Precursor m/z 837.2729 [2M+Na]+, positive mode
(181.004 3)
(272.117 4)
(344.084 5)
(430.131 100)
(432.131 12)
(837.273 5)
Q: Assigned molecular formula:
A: C21H21N5O2S
Q: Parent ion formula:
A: C42H42N10NaO4S2+
Q: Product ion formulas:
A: 430.131 C21H21N5NaO2S+
Q: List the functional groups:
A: amide, imide, urea, thioether, benzene ring
Q: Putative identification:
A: 1-(2-{[4-(3,4-dimethylphenyl)-5-phenyl-4H-1,2,4-triazol-3-yl]sulfanyl}acetyl)imidazolidin-2-one
Q: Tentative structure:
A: Cc1ccc(-n2c(SCC(=O)N3CCNC3=O)nnc2-c2ccccc2)cc1C
Q: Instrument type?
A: Bruker timsTOF Pro 2
Q: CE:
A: 20/40/60 eV combined
Q: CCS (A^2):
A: 277.8
